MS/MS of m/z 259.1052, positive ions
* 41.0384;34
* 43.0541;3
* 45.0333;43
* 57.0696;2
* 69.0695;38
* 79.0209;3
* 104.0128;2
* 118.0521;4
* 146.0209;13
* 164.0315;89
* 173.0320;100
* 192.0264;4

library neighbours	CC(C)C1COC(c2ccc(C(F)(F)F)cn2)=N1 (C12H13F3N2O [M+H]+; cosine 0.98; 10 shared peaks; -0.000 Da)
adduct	[M+H]+
neutral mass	258.0980
formula	C12H13F3N2O
groups	pyridine, trifluoromethyl
smiles	FC(F)(F)c1ccnc(C2=NC(C(C)C)CO2)c1
instrument	Orbitrap ID-X
collision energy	NCE 60%
